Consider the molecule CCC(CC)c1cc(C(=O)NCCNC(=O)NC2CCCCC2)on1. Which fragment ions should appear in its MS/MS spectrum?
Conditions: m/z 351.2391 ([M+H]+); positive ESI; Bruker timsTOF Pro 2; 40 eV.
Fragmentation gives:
68.0132	3
72.0445	11
83.0858	3
111.0558	7
138.0923	8
139.0508	100
166.0866	5
209.1289	55
